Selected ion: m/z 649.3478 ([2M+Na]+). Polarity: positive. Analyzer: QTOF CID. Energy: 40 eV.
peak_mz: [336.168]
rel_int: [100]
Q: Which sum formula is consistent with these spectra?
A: C18H23N3O2
Q: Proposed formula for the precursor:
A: C36H46N6NaO4+
